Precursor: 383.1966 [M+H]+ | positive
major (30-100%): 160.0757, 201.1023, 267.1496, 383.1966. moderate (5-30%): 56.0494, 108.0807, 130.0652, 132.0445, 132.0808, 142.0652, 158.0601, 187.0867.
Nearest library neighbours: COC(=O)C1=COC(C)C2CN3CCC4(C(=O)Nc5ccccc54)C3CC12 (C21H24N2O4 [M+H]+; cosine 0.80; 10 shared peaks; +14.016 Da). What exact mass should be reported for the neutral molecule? 382.1893. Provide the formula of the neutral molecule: C22H26N2O4. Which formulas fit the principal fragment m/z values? 267.1496 C17H19N2O+, 201.1023 C12H13N2O+, 160.0757 C10H10NO+. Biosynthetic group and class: Alkaloids / Tryptophan alkaloids / Simple oxindole alkaloids. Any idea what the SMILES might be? C=CC1CN2CCC3(C(=O)Nc4ccccc43)C2CC1C(=COC)C(=O)OC. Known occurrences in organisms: Uncaria rhynchophylla, Uncaria sinensis, Mitragyna speciosa and others. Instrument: Orbitrap ID-X. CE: NCE 20/45/60 merged.
